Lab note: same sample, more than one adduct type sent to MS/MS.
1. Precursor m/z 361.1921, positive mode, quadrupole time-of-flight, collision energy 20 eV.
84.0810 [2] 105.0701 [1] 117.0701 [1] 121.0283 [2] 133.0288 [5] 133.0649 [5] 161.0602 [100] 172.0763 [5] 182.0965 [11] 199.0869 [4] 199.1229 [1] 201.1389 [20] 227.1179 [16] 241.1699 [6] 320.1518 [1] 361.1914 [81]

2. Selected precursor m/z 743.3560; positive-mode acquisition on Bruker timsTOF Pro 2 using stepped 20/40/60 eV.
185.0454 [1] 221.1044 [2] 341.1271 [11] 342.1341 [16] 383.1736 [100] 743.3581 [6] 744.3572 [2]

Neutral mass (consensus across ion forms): 360.1848 from 361.1921 as [M+H]+; 360.1834 from 743.3560 as [2M+Na]+
Question: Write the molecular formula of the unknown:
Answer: C23H24N2O2
Question: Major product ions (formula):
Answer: from the [M+H]+ precursor, 227.1179 C14H15N2O+, 201.1389 C13H17N2+, 182.0965 C13H12N+, 172.0763 C11H10NO+, 161.0602 C10H9O2+
Question: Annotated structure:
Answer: C=CCOc1ccccc1C(=O)N1CCC(c2c[nH]c3ccccc23)CC1
